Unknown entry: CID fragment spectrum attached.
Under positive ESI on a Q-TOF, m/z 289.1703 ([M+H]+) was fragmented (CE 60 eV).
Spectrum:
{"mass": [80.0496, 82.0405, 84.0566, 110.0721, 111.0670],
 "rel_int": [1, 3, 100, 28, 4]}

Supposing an [M+H]+ ion, M works out to 289.1703 - 1.0073 = 288.1630 Da.
Of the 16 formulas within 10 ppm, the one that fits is C12H24N4O2S (+3.6 ppm, RDBE 3).
Fragment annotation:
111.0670 C4H7N4+, loss of C8H18O2S
110.0721 C5H8N3+, loss of C7H17NO2S
84.0566 C3H6N3+, loss of C9H19NO2S
82.0405 C3H4N3+, loss of C9H21NO2S
Best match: N(C(C)c1nncn1C)S(=O)(=O)CC(C)C(C)(C)C [C12H24N4O2S]
